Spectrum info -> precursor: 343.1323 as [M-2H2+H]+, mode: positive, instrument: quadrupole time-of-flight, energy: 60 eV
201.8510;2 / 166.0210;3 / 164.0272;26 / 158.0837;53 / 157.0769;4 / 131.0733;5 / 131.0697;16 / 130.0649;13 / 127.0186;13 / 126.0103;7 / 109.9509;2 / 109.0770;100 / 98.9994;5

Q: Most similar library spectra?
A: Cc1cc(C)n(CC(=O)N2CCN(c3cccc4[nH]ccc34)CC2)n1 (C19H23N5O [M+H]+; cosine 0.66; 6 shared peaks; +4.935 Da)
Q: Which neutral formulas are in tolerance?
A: C18H23ClN4O (+0.8 ppm), C21H24F2S (-1.0 ppm), C13H29ClFN2O3P (-7.3 ppm), C15H27ClN4OS (-8.9 ppm), C10H24ClFN6O4 (+9.1 ppm); 66 CHNOPSFCl formulas within 10 ppm
Q: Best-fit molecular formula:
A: C18H23ClN4O
Q: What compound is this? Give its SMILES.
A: Cc1c(CCC(=O)NC2CCN(c3cccc(Cl)c3)C2)cnn1C
